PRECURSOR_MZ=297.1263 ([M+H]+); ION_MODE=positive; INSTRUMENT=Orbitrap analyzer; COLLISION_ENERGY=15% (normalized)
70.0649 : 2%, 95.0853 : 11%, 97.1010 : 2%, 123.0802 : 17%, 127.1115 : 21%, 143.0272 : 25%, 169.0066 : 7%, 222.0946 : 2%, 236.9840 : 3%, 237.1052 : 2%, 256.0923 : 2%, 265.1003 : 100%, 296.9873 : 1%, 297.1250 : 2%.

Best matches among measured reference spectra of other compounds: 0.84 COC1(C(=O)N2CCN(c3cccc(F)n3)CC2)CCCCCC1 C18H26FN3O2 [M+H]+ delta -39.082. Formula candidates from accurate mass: C12H22FO5P (+0.5 ppm), C14H20N2O3S (-1.5 ppm), C8H21N6O2PS (+2.0 ppm), C12H14F2N6O (-2.3 ppm); 16 CHNOPSFCl formulas within 5 ppm. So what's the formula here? C14H20N2O3S. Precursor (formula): C14H21N2O3S+. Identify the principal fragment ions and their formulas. 265.1003 C13H17N2O2S+, 143.0272 C5H7N2OS+, 127.1115 C8H15O+. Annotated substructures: amide; methoxy; thiophene. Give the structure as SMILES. C(N)(=O)c1cc(NC(=O)C2(OC)CCCCCC2)cs1.
